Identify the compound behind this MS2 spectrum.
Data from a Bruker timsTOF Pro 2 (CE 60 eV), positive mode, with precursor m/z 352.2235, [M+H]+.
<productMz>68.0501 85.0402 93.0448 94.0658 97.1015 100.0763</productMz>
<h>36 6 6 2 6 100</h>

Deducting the [M+H]+ adduct from the precursor gives 352.2235 - 1.0073 = 351.2162 Da.
Accurate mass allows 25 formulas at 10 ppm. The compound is C18H29N3O4 (+1.2 ppm, 6 rings plus double bonds).
Main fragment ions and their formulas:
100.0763 C5H10NO+, loss of C13H20N2O3
97.1015 C7H13+, loss of C11H17N3O4
93.0448 C5H5N2+, loss of C13H25NO4
85.0402 C3H5N2O+, loss of C15H25NO3
68.0501 C4H6N+, loss of C14H24N2O4
Structural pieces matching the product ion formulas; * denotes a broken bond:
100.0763 *C1CC(OC)CN1*
97.1015 *C1CCCC(C)C1
85.0402 *c1nnc(C)o1
Taken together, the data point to COC1CC(c2nnc(C)o2)N(C(=O)C(C)OC2CCCC(C)C2)C1 (C18H29N3O4).
